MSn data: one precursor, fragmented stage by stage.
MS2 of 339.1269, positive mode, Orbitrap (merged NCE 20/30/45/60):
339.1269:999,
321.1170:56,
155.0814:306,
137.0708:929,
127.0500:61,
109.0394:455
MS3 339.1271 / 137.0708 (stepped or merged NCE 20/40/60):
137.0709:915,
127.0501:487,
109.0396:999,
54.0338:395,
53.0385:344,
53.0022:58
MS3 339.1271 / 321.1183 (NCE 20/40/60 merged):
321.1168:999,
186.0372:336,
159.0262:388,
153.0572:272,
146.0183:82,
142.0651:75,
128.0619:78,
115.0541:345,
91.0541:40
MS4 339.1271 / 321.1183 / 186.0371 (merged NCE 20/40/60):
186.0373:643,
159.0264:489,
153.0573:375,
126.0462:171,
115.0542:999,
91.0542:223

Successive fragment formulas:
C18H19N4OS+, minus C11H10N2S gives C7H9N2O+
C18H19N4OS+, minus H2O gives C18H17N4S+, minus C7H9N3 gives C11H8NS+
- Which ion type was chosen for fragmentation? [M+H]+
- Best-fit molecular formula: C18H18N4OS
- Connectivity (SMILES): CCn1nc(C(=O)Nc2nc3c(s2)CCc2ccccc2-3)cc1C
